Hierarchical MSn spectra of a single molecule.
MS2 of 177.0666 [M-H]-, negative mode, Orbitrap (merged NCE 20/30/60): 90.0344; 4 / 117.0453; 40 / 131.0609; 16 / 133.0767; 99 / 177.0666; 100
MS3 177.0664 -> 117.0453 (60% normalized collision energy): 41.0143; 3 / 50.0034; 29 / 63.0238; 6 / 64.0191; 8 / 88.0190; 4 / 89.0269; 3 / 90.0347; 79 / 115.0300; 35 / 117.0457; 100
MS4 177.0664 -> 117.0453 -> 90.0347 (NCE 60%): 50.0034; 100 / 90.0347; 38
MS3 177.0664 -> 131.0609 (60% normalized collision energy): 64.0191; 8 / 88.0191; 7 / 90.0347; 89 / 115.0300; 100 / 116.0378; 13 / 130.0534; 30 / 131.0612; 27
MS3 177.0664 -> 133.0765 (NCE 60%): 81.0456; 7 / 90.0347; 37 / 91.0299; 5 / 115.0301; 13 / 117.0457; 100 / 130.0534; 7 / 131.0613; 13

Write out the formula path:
C9H9N2O2- -(C2H4O2)-> C7H5N2- -(CHN)-> C6H4N-
C9H9N2O2- -(CH2O2)-> C8H7N2-
C9H9N2O2- -(CO2)-> C8H9N2-
1. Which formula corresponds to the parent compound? C9H10N2O2
2. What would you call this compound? 5,6,7,8-tetrahydroquinazoline-6-carboxylic acid
3. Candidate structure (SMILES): O=C(O)C1CCc2ncncc2C1
